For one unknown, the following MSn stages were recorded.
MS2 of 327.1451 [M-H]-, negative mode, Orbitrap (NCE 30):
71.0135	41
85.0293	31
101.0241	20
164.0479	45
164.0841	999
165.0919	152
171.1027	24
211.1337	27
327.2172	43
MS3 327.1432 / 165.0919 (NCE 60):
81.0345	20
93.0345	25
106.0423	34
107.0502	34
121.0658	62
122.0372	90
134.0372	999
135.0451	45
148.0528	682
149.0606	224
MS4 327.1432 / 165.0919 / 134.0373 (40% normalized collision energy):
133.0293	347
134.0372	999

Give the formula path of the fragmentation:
C16H23O7-, minus C6H10O5 gives C10H13O2-, minus C2H7 gives C8H6O2-
{"formula": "C16H24O7", "class": "Organic oxygen compounds > Organooxygen compounds > Carbohydrates and carbohydrate conjugates", "np_class": "Terpenoids; Monoterpenoids", "smiles": "Cc1cc(O)c(C(C)C)cc1OC1OC(CO)C(O)C(O)C1O", "name": "Zataroside B", "main_family": "Lamiaceae"}
